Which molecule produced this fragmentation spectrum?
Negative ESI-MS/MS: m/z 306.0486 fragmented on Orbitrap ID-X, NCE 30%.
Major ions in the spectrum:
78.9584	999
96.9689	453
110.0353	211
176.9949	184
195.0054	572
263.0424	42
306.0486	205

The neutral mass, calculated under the [M-H]- assumption, is 306.0486 + 1.0073 = 307.0559 Da.
Mass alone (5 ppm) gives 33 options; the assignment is C9H14N3O7P, error -3.5 ppm, RDBE 5.
Assigned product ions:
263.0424 C8H12N2O6P-, loss of CHNO
110.0353 C4H4N3O-, loss of C5H9O6P
96.9689 H2O4P-, loss of C9H11N3O3; dihydrogen phosphate
78.9584 O3P-, loss of C9H13N3O4; metaphosphate
Answer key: [(2R,3S,5R)-3-hydroxy-5-(2-hydroxy-4-iminopyrimidin-1-yl)oxolan-2-yl]methyl dihydrogen phosphate (C9H14N3O7P); SMILES OP(=O)(O)OCC1OC(n2ccc(N)nc2=O)CC1O
Ontology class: Nucleosides, nucleotides, and analogues / Pyrimidine nucleotides
Documented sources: Escherichia coli
